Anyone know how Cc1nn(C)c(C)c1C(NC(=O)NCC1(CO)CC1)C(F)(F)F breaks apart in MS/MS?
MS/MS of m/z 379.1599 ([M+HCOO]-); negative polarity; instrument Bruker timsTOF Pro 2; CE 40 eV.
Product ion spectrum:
strong (>30%): 126.0565 134.0724
CCS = 183.8
